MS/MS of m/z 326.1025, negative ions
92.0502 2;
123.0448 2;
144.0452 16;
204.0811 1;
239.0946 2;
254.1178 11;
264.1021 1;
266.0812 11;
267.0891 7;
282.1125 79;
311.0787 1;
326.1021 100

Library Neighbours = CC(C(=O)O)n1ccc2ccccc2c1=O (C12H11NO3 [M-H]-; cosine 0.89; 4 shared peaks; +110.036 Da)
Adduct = [M-H]-
Neutral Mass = 327.1107
Formula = C18H17NO5
Class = Cinnamic acid amides
Name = tranilast
Smiles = COc1ccc(C=CC(=O)Nc2ccccc2C(=O)O)cc1OC
Instrument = Orbitrap ID-X
Collision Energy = NCE 20
